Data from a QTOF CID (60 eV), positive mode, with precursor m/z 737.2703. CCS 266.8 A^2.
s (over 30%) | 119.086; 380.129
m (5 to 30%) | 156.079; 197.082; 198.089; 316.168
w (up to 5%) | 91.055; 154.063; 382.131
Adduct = [2M+Na]+
Formula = C20H23NO3S
Fragments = 380.129 C20H23NNaO3S+, 198.089 C11H13NNaO+, 156.079 C9H11NNa+, 154.063 C9H9NNa+, 119.086 C9H11+
Smiles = c1cccc2c1CN(C(=O)CS(=O)(=O)Cc1cc(C)ccc1C)CC2
